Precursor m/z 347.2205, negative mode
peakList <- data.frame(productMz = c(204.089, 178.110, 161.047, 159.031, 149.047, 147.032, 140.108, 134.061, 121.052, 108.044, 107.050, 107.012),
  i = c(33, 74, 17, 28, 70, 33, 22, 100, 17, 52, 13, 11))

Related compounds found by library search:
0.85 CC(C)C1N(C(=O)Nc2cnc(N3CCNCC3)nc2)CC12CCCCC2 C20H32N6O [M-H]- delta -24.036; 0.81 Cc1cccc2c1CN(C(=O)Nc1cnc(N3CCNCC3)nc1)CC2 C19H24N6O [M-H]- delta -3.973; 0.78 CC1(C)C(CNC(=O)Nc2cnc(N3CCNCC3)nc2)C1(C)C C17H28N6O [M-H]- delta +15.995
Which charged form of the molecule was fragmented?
[M-H]-
Formula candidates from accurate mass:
C17H28N6O2 (+1.2 ppm), C17H30F6 (+7.5 ppm), C15H27F3N6 (+8.2 ppm), C18H33FO5 (-9.8 ppm); 23 CHNOPSFCl formulas within 10 ppm
Give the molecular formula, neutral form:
C17H28N6O2
Exercise: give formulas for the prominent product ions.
178.110 C8H12N5-, 149.047 C6H5N4O-, 147.032 C6H3N4O-, 134.061 C8H8NO-, 108.044 C6H6NO-
Contained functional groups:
alcohol; secondary amine; urea; piperazine; pyrimidine
Compound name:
4-(2-hydroxyethyl)-N-[2-(piperazin-1-yl)pyrimidin-5-yl]azepane-1-carboxamide
2D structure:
O=C(Nc1cnc(N2CCNCC2)nc1)N1CCCC(CCO)CC1
Which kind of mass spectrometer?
Bruker timsTOF Pro 2
CE:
60 eV
CCS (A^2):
193.7
